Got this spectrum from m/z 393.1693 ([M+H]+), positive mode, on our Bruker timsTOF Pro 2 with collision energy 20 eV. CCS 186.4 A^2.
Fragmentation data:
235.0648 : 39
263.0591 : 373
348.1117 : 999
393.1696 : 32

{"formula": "C19H25ClN4O3", "smiles": "C(C)N(CC(=O)N(C)C)C(=O)C1CCN(c2noc3ccc(Cl)cc23)CC1"}
